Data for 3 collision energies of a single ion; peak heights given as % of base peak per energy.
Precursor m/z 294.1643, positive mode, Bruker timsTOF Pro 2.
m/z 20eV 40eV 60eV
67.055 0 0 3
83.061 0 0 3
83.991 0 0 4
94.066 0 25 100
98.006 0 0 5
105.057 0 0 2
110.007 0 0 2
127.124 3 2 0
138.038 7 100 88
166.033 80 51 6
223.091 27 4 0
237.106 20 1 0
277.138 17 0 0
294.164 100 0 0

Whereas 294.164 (C15H24N3OS+) is the most intense fragment under gentle conditions, 94.066 (C6H8N+) prevails under harsh ones.
Ionized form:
[M+H]+
Which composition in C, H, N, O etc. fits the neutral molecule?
C15H23N3OS
Molecular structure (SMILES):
CCC1CN(C(=O)c2cnc(CC3CC3)s2)CC(C)N1
